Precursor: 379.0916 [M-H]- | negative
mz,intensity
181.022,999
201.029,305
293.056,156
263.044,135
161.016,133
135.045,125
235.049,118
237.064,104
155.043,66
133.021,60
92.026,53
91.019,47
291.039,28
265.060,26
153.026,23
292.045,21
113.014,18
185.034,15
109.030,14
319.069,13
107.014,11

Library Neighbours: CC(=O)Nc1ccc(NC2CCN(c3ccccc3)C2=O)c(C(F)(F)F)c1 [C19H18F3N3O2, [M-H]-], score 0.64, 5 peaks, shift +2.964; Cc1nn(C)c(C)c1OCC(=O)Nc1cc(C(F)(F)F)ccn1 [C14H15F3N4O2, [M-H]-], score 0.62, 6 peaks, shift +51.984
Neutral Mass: 380.0984
Formula: C18H15F3N2O4
Smiles: CC(=O)Nc1ccc(C(F)(F)F)cc1NC(=O)c1cccc2c1OCCO2
Name: N-[2-acetamido-5-(trifluoromethyl)phenyl]-2,3-dihydro-1,4-benzodioxine-5-carboxamide
Instrument: Bruker timsTOF Pro 2
Collision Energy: 60 eV
Ccs: 184.6
